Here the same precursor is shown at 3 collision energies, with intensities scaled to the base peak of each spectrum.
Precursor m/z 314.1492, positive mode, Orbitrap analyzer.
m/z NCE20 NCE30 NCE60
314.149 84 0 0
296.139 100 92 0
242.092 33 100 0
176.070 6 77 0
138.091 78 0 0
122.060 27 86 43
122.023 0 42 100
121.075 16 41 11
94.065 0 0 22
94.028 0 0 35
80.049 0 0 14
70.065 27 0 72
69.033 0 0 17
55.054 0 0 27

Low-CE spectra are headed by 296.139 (C17H18N3O2+); high-CE spectra are headed by 122.023 (C6H4NO2+).
Q: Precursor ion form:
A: [M+H]+
Q: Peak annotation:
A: 296.139 C17H18N3O2+; 242.092 C13H12N3O2+; 176.070 C10H10NO2+; 122.060 C7H8NO+; 122.023 C6H4NO2+; 121.075 C7H9N2+; 94.065 C6H8N+; 94.028 C5H4NO+
Q: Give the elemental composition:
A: C17H19N3O3
Q: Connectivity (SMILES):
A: O=C(NCC(O)c1ccccn1)c1ccnc(OCC2CC2)c1
